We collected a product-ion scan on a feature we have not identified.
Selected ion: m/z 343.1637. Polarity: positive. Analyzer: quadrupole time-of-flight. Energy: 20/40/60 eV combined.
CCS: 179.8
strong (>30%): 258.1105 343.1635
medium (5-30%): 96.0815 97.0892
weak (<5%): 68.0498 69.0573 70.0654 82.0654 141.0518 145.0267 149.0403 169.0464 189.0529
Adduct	[M+H]+
Formula	C17H21F3N2O2
Smiles	O=C(NC1CC1)C1CCCN1CCOc1ccc(C(F)(F)F)cc1
